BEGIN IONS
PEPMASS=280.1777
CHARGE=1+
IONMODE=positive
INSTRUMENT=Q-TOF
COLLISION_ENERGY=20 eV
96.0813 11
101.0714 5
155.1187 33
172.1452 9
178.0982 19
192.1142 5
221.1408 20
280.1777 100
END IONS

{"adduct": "[M+H]+", "neutral_mass": "279.1695", "precursor_ion": "C13H22N5O2+", "fragments": "221.1408 C11H17N4O+, 192.1142 C10H14N3O+, 178.0982 C9H12N3O+, 172.1452 C8H18N3O+, 155.1187 C8H15N2O+, 101.0714 C4H9N2O+, 96.0813 C6H10N+", "formula": "C13H21N5O2", "rdbe": "6", "groups": "amide, tertiary amine, piperidine, imidazole", "smiles": "c1(C)nc(C(=O)NC2CCN(CC(=O)NC)CC2)c[nH]1"}
